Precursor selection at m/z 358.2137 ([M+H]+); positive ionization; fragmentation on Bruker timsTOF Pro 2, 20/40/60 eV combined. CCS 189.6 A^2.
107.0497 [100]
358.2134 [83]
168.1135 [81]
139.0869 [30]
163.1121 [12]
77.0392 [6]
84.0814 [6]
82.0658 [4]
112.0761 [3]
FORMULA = C20H27N3O3
RDBE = 9
SMILES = Cc1noc(C2CCCN(C(=O)Cc3ccc(OCC(C)C)cc3)C2)n1
NAME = 1-[3-(3-methyl-1,2,4-oxadiazol-5-yl)piperidin-1-yl]-2-[4-(2-methylpropoxy)phenyl]ethan-1-one
